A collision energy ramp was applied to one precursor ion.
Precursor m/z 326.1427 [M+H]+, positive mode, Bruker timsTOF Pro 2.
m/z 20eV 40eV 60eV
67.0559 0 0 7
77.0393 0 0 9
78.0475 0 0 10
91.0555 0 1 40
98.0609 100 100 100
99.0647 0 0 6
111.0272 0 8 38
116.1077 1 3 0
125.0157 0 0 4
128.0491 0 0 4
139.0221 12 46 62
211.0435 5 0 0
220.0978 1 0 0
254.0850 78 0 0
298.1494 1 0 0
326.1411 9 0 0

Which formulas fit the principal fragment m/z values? 254.0850 C12H16NO3S+, 139.0221 C7H7OS+, 111.0272 C6H7S+, 98.0609 C5H8NO+, 91.0555 C7H7+. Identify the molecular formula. C16H23NO4S. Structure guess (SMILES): Cc1ccc(S(=O)(=O)CCC(=O)N2CCOCC2(C)C)cc1.
